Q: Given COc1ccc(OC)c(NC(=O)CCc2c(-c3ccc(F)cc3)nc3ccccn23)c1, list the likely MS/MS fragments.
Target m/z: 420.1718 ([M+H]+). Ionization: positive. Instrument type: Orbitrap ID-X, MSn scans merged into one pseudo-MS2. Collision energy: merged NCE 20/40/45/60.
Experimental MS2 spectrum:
51.0229 (7), 78.0337 (32), 96.0443 (49), 139.0627 (3), 205.0761 (7), 223.0667 (6), 224.0746 (8), 225.0823 (100), 239.0979 (19), 267.0928 (22), 390.1246 (12), 420.1715 (62)
